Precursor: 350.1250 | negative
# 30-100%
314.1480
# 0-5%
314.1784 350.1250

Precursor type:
[M+Cl]-
Assigned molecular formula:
C15H20F3N3O
Major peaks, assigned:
314.1480 C15H19F3N3O-
Annotated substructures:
amide, imidazole, trifluoromethyl
Translate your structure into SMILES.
O=C(NCc1ncc(C(F)(F)F)[nH]1)C1CC1C1CCCCC1
Which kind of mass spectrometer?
Orbitrap ID-X
Collision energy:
15% (normalized)
